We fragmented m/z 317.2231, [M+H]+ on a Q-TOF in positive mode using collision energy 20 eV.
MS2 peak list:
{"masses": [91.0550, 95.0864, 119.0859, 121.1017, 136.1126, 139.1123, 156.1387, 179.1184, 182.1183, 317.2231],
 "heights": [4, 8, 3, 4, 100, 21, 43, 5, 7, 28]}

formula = C19H28N2O2
fragments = 156.1387 C9H18NO+; 139.1123 C9H15O+; 136.1126 C9H14N+
smiles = C12(CCCC1NC(=O)NCCCc1ccccc1)CCOCC2
name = 3-{8-oxaspiro[4.5]decan-1-yl}-1-(3-phenylpropyl)urea
